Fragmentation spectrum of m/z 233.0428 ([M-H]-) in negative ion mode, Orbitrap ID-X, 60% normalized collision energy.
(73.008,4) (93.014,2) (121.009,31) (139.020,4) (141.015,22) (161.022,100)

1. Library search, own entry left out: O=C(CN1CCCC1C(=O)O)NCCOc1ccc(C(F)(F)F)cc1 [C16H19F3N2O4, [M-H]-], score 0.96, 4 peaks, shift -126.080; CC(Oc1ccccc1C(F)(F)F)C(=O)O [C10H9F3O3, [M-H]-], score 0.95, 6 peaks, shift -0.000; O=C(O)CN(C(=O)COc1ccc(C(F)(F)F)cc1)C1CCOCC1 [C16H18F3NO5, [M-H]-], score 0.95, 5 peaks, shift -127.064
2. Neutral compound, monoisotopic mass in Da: 234.0504
3. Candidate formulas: C7H14Cl2F2N2 (-0.6 ppm), C16H10S (-1.0 ppm), C10H9F3O3 (-1.3 ppm), C8H14N2O2S2 (+1.7 ppm); 9 CHNOPSFCl formulas within 5 ppm
4. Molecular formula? C10H9F3O3
5. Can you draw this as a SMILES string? CC(Oc1ccc(C(F)(F)F)cc1)C(=O)O
6. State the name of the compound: 2-[4-(trifluoromethyl)phenoxy]propanoic Acid
